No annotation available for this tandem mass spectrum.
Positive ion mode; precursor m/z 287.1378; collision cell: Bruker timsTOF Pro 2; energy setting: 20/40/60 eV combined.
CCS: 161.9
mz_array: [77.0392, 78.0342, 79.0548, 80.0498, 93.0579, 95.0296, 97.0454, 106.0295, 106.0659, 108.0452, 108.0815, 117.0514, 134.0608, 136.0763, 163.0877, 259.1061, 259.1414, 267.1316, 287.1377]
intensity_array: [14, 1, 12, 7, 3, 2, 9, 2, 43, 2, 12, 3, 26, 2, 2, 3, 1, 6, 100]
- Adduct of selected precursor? [M+H]+
- Precursor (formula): C14H18F3N2O+
- Determine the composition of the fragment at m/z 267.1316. C14H17F2N2O+
- Which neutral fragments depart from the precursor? FH (hydrogen fluoride) to 267.1316
- Give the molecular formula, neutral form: C14H17F3N2O
- What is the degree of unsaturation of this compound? 6
- In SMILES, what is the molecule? O=C(NCC1(C(F)(F)F)CCC1)c1[nH]ccc1C1CC1
